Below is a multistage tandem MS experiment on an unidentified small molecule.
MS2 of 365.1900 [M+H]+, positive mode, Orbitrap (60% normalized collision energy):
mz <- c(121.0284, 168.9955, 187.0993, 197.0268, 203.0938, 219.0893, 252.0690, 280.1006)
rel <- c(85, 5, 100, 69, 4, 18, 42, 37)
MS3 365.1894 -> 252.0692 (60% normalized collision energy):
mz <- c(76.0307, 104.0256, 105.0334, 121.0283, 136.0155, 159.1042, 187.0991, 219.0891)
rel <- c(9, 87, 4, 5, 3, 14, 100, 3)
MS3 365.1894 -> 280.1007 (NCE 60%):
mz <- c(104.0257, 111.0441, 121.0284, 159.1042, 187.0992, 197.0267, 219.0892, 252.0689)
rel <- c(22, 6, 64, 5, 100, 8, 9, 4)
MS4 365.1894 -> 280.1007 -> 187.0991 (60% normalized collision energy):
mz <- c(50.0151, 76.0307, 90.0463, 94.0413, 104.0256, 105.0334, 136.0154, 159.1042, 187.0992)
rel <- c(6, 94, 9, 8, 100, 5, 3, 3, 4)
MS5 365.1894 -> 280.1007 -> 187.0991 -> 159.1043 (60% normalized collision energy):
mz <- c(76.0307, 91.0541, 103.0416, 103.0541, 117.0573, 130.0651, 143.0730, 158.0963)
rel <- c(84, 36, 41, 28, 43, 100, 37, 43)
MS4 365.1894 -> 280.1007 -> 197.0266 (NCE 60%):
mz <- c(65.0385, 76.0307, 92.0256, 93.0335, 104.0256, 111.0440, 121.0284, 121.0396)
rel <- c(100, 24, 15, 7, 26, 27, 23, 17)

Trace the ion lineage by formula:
C19H29N2O3S+ -(C7H15N)-> C12H14NO3S+
C19H29N2O3S+ -(C5H11N)-> C14H18NO3S+ -(C2H5O2S)-> C12H13NO+ -(CO)-> C11H13N+
C19H29N2O3S+ -(C5H11N)-> C14H18NO3S+ -(C5H9N)-> C9H9O3S+
Q: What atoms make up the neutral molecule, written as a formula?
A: C19H28N2O3S
Q: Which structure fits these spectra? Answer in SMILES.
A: CCS(=O)(=O)c1ccc(C(=O)N2CCCC2CN2CCCCC2)cc1
